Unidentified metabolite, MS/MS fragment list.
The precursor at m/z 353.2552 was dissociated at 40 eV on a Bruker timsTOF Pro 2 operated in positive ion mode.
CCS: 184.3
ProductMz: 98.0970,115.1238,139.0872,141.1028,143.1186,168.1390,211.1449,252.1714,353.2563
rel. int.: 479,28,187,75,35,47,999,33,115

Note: [M+H]+ assumed; M = 353.2552 - 1.0073 = 352.2479 Da.
The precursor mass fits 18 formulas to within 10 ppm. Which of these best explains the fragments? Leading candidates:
C18H32N4O3 +1.4 ppm, 100%
C12H33N8O2P +4.3 ppm, 37%
C11H29FN10O2 +5.7 ppm, 37%
C14H28N10O +9.0 ppm, 45%
Highest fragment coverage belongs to C18H32N4O3, which deviates by +1.4 ppm and has RDBE 5.
Formulas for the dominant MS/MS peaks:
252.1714 C13H22N3O2+, loss of C5H11NO
211.1449 C11H19N2O2+, loss of C7H14N2O
168.1390 C10H18NO+, loss of C8H15N3O2
143.1186 C7H15N2O+, loss of C11H18N2O2
141.1028 C7H13N2O+, loss of C11H20N2O2
139.0872 C7H11N2O+, loss of C11H22N2O2
98.0970 C6H12N+, loss of C12H21N3O3
Fragment-to-structure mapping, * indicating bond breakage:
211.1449 *C(=O)NC1CCN(CC2CCOC2)CC1
168.1390 *C1CCN(CC2CCOC2)CC1
143.1186 *N1CCCN(CC)C(=O)C1
141.1028 *N1CCCN(CC)C(=O)C1
Final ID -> CCN1CCCN(C(=O)NC2CCN(CC3CCOC3)CC2)CC1=O | C18H32N4O3
